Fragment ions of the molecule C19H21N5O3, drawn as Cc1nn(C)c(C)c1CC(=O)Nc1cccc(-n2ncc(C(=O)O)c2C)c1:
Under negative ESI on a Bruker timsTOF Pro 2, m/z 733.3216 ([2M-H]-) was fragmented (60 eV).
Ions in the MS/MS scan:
149.0721|16 C8H9N2O-; 172.0880|47 C10H10N3-; 198.0676|6 C11H8N3O-; 216.0772|5 C11H10N3O2-; 257.1408|7; 322.1678|100 C18H20N5O-; 366.1574|57 C19H20N5O3-
